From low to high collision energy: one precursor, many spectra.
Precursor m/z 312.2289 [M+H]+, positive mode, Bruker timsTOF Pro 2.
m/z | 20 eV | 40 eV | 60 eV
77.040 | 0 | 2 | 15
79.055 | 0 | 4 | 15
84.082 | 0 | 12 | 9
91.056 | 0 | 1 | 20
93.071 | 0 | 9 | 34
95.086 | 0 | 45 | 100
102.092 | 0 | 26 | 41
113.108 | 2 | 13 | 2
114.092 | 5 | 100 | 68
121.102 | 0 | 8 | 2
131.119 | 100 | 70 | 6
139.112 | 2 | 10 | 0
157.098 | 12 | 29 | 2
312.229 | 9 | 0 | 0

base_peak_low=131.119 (C6H15N2O+); base_peak_high=95.086 (C7H11+)
FORMULA	C16H29N3O3
SMILES	CCCNC(=O)CCNC(=O)NC1CCCC12CCOCC2
